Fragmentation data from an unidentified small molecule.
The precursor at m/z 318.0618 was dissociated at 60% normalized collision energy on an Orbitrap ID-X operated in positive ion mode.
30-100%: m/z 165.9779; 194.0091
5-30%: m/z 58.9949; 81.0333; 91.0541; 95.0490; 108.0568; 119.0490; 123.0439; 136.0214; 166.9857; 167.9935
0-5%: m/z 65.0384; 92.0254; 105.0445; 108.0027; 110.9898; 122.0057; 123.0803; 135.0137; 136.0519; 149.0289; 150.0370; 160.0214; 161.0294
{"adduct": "[M+H]+", "formula": "C16H15NO2S2", "name": "2-{[2-(4-methoxyphenoxy)ethyl]sulfanyl}-1,3-benzothiazole", "smiles": "COc1ccc(OCCSc2nc3ccccc3s2)cc1"}
